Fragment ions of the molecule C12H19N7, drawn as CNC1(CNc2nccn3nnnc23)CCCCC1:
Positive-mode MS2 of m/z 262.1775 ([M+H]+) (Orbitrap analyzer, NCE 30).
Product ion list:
strong (>30%): 112.1118 [C7H14N+]
medium (5-30%): 84.0553 95.0852 [C7H11+] 123.0663 109.0506 203.1294
weak (<5%): 110.0962 [C7H12N+] 126.1275 [C8H16N+]
